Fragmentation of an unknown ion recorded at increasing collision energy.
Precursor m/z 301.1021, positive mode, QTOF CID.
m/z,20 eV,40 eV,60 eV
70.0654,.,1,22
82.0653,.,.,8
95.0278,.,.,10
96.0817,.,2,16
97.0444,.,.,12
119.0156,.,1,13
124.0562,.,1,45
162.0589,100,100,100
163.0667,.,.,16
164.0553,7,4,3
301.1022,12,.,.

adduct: [M+H]+
fragments: 163.0667 C9H8FN2+; 162.0589 C6H12NO2S+; 124.0562 C7H7FN+; 119.0156 C4H7O2S+; 97.0444 C6H6F+; 96.0817 C6H10N+; 70.0654 C4H8N+
formula: C13H17FN2O3S
smiles: CN(CC(=O)Nc1cccc(F)c1)C1CCS(=O)(=O)C1
